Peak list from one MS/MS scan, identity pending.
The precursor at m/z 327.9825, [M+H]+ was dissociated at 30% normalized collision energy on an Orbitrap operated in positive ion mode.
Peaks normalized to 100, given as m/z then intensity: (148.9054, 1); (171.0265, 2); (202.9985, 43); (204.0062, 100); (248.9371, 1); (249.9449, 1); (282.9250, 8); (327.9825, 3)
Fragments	282.9250 C11H8BrS2+; 204.0062 C11H8S2+; 202.9985 C11H7S2+
Neutral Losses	C2H7N (dimethylamine or ethylamine) to 282.9250
Formula	C13H14BrNS2
Rdbe	7
Smiles	CN(C)Cc1ccccc1Sc1ccc(Br)s1
Name	N-{2-[(5-bromo-2-thienyl)sulfanyl]benzyl}-N,N-dimethylamine
